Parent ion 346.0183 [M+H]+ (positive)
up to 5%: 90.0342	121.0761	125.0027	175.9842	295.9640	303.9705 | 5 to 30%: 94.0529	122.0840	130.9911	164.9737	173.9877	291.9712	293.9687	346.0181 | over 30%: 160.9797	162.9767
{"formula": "C13H13Cl2N3O2S", "fragments": "291.9712 C9H8Cl2N3O2S+, 130.9911 C3H3N2O2S+, 122.0840 C7H10N2+", "smiles": "O=S(=O)(Nc1c(Cl)cccc1Cl)c1ccnn1C1CCC1", "instrument": "Bruker timsTOF Pro 2", "collision_energy": "20/40/60 eV combined", "ccs": "168.6"}
